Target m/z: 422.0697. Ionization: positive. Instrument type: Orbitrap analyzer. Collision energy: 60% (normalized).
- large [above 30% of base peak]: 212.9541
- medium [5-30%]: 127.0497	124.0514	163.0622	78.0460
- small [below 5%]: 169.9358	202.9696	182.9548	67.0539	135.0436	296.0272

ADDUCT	[M+H]+
FORMULA	C18H20BrN3O4
PRECURSOR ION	C18H21BrN3O4+
FRAGMENTS	212.9541 C8H6BrO2+, 163.0622 C9H9NO2+, 127.0497 C5H7N2O2+, 78.0460 C6H6+
DIAGNOSTIC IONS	135.0436 = methylenedioxybenzyl or methoxybenzoyl
SMILES	COc1cnc(OC2CCN(C(=O)c3cc(OC)ccc3Br)CC2)nc1
NAME	2-{[1-(2-bromo-5-methoxybenzoyl)piperidin-4-yl]oxy}-5-methoxypyrimidine
